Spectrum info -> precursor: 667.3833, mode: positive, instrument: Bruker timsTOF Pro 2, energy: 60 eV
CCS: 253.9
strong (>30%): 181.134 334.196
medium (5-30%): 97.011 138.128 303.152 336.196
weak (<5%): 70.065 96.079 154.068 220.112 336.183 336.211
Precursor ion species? [2M+H]+
Molecular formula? C18H27N3OS
Annotate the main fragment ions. 334.196 C18H28N3OS+, 303.152 C17H23N2OS+, 181.134 C10H17N2O+, 138.128 C9H16N+, 97.011 C5H5S+
What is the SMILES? CN1C2CCCC1CC(NC(=O)N(Cc1cccs1)C1CC1)C2
Chemical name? 3-cyclopropyl-1-{9-methyl-9-azabicyclo[3.3.1]nonan-3-yl}-3-[(thiophen-2-yl)methyl]urea
